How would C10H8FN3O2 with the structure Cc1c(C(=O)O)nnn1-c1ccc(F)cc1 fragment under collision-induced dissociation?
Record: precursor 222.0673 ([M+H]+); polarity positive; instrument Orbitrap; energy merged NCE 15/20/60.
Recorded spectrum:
Abundant (> 30 %): [222.0674, 136.0560, 176.0507]
Less abundant (5–30 %): [123.0358, 113.0402, 148.0559, 129.0453, 119.0496, 75.0231, 101.0390, 128.0500, 91.0545]
